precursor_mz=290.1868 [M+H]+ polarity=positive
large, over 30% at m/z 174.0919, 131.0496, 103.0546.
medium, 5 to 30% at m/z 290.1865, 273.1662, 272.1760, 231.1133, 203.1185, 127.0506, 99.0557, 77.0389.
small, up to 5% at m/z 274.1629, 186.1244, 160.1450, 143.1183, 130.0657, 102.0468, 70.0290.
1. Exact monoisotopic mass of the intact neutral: 289.1790
2. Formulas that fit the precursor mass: C16H23N3O2 (+1.7 ppm), C15H28ClNO2 (-4.6 ppm), C9H20FN9O (+7.1 ppm), C13H27N3O2S (-9.9 ppm); 9 CHNOPSFCl formulas within 10 ppm
3. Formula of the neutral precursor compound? C16H23N3O2
4. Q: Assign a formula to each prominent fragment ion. 174.0919 C11H12NO+, 131.0496 C9H7O+, 103.0546 C8H7+, 99.0557 C4H7N2O+, 77.0389 C6H5+
5. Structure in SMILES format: CCCNC(=O)CN1CCNC(=O)CC1c1ccccc1
6. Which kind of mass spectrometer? Bruker timsTOF Pro 2
7. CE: 20/40/60 eV combined
8. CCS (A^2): 183.3
